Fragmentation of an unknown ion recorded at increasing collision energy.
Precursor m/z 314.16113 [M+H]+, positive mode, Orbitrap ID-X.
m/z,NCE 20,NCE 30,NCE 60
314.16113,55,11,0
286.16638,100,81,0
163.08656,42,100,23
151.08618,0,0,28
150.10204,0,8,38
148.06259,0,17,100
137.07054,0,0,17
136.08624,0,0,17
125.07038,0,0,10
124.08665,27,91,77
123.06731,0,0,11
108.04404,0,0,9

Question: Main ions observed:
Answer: 286.16638 C15H20N5O+; 163.08656 C9H11N2O+; 151.08618 C8H11N2O+; 150.10204 C8H12N3+; 137.07054 C7H9N2O+; 136.08624 C7H10N3+; 125.07038 C6H9N2O+; 124.08665 C6H10N3+
Question: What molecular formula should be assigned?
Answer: C16H19N5O2
Question: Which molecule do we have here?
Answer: 4-(4,6-Dimethylpyrimidin-2-yl)-1-(2-methoxypyridin-4-yl)piperazin-2-one
Question: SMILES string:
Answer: COc1cc(N2CCN(c3nc(C)cc(C)n3)CC2=O)ccn1
